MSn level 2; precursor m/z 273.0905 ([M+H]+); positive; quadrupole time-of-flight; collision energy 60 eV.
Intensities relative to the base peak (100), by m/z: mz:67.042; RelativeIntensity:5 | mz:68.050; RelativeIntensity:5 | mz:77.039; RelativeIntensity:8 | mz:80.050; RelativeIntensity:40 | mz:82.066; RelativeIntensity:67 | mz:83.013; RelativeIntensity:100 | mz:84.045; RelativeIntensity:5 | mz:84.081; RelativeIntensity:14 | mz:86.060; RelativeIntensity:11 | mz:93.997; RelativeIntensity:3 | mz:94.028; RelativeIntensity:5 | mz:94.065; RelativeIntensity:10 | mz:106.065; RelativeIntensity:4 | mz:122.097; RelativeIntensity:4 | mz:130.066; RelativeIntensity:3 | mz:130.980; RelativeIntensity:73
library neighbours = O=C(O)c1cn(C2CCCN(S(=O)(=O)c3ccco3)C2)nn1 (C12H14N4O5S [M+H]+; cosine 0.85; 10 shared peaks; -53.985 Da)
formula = C11H16N2O4S
fragments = 130.980 C4H3O3S+; 86.060 C4H8NO+; 84.081 C5H10N+; 82.066 C5H8N+; 80.050 C5H6N+
smiles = CNC(=O)C1CCN(S(=O)(=O)c2ccco2)CC1
